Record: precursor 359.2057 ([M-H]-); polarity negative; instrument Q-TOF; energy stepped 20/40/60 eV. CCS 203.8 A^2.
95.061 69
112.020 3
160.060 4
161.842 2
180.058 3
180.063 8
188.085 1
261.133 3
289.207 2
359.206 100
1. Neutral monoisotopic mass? 360.2137
2. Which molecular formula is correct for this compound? C17H27F3N4O
3. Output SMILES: CCc1nccn1C1CCCN(C(=O)NC(C(C)CC)C(F)(F)F)C1
